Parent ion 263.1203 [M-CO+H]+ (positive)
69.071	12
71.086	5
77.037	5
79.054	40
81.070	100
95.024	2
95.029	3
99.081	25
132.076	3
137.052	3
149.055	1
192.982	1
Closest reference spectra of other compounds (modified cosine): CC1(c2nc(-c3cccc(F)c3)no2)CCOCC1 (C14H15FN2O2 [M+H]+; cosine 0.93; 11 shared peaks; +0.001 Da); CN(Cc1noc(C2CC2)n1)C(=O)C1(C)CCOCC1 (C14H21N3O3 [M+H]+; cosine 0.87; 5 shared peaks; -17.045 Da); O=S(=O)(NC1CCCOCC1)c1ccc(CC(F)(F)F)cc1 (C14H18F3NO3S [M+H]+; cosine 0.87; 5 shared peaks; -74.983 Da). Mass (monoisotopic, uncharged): 290.1089. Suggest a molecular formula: C15H18N2O2S. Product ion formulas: 81.070 C6H9+; 79.054 C6H7+; 77.037 C6H5+. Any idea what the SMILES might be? C(C)COc1ccc(-c2csc(NC(=O)CC)n2)cc1. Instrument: Bruker timsTOF Pro 2. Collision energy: 40 eV. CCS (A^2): 156.3.
